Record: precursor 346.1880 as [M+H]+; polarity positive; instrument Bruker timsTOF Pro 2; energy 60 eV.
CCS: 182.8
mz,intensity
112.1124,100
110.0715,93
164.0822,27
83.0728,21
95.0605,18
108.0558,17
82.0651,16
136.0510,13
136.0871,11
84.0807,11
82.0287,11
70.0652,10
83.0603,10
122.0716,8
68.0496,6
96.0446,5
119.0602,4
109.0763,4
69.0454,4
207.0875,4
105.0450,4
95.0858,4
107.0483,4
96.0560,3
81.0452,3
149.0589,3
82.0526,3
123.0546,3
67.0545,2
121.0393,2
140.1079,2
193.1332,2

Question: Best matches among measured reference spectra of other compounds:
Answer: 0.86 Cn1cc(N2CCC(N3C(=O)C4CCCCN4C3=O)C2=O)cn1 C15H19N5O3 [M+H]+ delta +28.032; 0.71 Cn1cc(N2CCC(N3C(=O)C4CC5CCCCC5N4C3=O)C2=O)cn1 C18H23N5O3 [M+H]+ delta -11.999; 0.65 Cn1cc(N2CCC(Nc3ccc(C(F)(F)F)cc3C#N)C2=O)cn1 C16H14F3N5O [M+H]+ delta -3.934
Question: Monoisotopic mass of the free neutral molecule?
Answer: 345.1801
Question: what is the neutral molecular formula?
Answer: C17H23N5O3
Question: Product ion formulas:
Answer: 164.0822 C8H10N3O+; 136.0510 C6H6N3O+; 112.1124 C7H14N+; 110.0715 C5H8N3+; 108.0558 C5H6N3+; 95.0605 C5H7N2+; 83.0728 C5H9N+; 82.0651 C5H8N+
Question: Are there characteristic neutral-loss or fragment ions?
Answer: 70.0652 = pyrrolinium (proline/pyrrolidine immonium)
Question: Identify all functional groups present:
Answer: lactam; imide; urea; pyrrolidine; pyrazole
Question: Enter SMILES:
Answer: CCCC12CCCN1C(=O)N(C1CCN(c3cnn(C)c3)C1=O)C2=O
Question: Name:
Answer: 2-[1-(1-methyl-1H-pyrazol-4-yl)-2-oxopyrrolidin-3-yl]-7a-propyl-hexahydro-1H-pyrrolo[1,2-c]imidazole-1,3-dione
